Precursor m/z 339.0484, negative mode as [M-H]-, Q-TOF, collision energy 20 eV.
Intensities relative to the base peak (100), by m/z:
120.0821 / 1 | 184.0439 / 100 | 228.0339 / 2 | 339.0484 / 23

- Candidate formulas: C9H19F2O7PS (-0.1 ppm), C14H16N2O4S2 (+1.6 ppm), C9H16F3O8P (+6.4 ppm), C12H7F3N6O3 (+7.4 ppm), C9H14F2N6O2S2 (-9.1 ppm); 120 CHNOPSFCl formulas within 10 ppm
- Neutral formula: C14H16N2O4S2
- Deduce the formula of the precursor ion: C14H15N2O4S2-
- Structure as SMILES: c1nc(C)sc1CN(C)S(=O)(=O)c1ccc(C(=O)O)c(C)c1
